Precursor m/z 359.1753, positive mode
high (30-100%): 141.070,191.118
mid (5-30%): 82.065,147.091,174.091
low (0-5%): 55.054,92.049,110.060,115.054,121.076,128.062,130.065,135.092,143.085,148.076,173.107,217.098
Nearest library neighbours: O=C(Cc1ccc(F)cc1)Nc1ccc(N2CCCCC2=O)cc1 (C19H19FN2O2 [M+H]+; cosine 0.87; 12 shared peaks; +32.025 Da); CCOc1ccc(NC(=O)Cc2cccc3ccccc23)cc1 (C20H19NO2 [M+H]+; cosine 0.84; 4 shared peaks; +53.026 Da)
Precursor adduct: [M+H]+
Candidate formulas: C23H22N2O2 (-0.3 ppm), C14H24FN6O2P (-0.6 ppm), C17H28Cl2N4 (-3.0 ppm), C13H28FN2O6P (+3.1 ppm), C14H31ClN2O4S (-3.6 ppm); 32 CHNOPSFCl formulas within 5 ppm
MolecularFormula: C23H22N2O2
Which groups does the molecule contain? amide, lactam, benzene ring
Identify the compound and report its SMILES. O=C(Cc1cccc2ccccc12)Nc1cccc(N2CCCCC2=O)c1
Instrument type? Orbitrap ID-X
CE: NCE 60%
